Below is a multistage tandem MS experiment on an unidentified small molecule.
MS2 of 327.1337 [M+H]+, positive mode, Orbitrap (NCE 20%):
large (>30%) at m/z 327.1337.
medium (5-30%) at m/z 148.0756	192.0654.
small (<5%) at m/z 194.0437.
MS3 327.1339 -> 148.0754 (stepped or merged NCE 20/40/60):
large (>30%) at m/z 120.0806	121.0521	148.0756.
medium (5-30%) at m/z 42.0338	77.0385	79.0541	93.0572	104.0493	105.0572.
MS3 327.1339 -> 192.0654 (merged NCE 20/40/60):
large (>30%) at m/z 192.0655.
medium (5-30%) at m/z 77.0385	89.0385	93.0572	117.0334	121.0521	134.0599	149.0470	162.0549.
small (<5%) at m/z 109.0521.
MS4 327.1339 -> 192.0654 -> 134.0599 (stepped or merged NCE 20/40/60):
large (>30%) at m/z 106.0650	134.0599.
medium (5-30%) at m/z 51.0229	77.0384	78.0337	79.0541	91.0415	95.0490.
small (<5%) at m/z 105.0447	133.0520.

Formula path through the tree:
C18H19N2O4+ -(C9H9NO3)-> C9H10NO+
C18H19N2O4+ -(C8H9NO)-> C10H10NO3+ -(C2H2O2)-> C8H8NO+
Elemental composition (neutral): C18H18N2O4
Inferred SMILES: COc1cc(=O)n2c(c1C(=O)Nc1ccc(C(C)=O)cc1)CCC2
